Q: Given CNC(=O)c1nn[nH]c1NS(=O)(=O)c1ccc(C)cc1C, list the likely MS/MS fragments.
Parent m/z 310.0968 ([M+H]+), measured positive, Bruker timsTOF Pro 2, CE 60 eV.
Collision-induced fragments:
short (≤ 5 %): 91.0550; 102.0468 | tall (> 30 %): 77.0394; 105.0707; 103.0550; 79.0553
